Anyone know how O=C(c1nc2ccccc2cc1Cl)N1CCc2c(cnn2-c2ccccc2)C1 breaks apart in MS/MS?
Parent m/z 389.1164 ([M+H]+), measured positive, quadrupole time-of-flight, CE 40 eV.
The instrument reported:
+++ (over 30%) at m/z 162.0114 [C9H5ClN+] / 183.0926 [C12H11N2+].
++ (5 to 30%) at m/z 156.0805 [C11H10N+] / 164.0269 [C9H7ClN+] / 166.0661 [C12H8N+] / 167.0728 [C12H9N+] / 168.0696 / 171.0930 / 182.0848 / 190.0060 [C10H5ClNO+] / 226.0986.
+ (up to 5%) at m/z 181.0768 [C12H9N2+].
Collision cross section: 195.6
